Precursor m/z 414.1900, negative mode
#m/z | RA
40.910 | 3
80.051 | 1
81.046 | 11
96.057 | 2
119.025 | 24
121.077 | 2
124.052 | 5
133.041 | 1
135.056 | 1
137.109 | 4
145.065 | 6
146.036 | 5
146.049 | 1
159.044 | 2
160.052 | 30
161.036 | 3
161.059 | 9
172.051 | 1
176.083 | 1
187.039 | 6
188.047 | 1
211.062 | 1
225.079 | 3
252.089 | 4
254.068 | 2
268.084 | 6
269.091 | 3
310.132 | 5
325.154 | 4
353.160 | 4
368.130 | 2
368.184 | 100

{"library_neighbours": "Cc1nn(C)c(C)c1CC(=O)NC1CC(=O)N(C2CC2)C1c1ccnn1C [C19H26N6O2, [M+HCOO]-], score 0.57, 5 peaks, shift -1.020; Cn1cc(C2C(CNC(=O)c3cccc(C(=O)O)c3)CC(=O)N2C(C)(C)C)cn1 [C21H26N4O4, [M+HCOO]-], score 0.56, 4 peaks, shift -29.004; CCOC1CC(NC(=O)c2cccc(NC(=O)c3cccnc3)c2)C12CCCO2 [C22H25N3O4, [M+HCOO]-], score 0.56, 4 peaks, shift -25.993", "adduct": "[M+HCOO]-", "formula": "C18H23N7O2", "fragments": "368.184 C18H22N7O2-, 160.052 C8H6N3O-, 81.046 C4H5N2-", "smiles": "n1nc(C)n(-c2cc(NC(=O)c3cnn(C(C)(C)C)c3C)ccc2OC)n1", "instrument": "Orbitrap ID-X, MSn scans merged into one pseudo-MS2", "collision_energy": "stepped or merged NCE 15/20/40/60"}
